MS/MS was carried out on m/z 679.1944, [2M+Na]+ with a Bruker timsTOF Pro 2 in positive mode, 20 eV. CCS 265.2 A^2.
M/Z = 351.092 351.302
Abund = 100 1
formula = C13H20N4O2S2
